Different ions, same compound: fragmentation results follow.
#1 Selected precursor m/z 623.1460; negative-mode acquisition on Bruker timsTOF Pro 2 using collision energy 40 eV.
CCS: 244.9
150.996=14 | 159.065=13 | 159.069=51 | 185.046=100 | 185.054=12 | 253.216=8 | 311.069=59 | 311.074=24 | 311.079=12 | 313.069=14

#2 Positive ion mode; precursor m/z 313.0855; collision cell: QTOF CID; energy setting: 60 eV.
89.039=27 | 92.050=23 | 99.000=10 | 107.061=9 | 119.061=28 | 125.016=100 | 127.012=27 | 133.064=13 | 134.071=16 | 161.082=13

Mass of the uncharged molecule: 312.0766 from 623.1460 as [2M-H]-, 312.0782 from 313.0855 as [M+H]+.
formula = C16H13ClN4O
fragments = from the [2M-H]- precursor, 185.046 C9H5N4O-; 150.996 C8H4ClO-
smiles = O=C(Cc1cccc(Cl)c1)Nc1cccc(-c2nnc[nH]2)c1
